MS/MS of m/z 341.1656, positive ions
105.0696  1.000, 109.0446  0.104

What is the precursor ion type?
[M+H]+
Theoretical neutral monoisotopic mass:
340.1587
Candidate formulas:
C12H25FN4O4S (+0.8 ppm), C20H21FN2O2 (-1.1 ppm), C12H23ClF2N6O (-2.0 ppm), C15H21F5N2O (+2.7 ppm); 24 CHNOPSFCl formulas within 5 ppm
Formula:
C20H21FN2O2
Fragmentation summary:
109.0446 C7H6F+; 105.0696 C8H9+
Any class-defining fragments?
109.0446 = fluorobenzyl
Assigned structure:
Cc1ccc(CN2CC(C(=O)CNc3ccc(F)cc3)CC2=O)cc1
Which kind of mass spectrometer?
Orbitrap ID-X
Collision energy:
NCE 30%
